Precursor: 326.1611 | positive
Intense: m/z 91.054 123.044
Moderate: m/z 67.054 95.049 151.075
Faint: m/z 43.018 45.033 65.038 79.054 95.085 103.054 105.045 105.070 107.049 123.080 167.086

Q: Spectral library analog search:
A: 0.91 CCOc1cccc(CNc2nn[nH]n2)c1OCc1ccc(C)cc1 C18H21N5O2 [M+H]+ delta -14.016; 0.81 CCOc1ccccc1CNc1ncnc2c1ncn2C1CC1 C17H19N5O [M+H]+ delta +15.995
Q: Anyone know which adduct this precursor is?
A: [M+H]+
Q: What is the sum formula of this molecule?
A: C17H19N5O2
Q: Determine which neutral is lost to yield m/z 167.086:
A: C4H9N5O2
Q: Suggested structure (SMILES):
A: CCOc1cccc(CNc2nn[nH]n2)c1OCc1ccccc1
Q: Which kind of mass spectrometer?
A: Orbitrap ID-X
Q: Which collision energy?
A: NCE 60
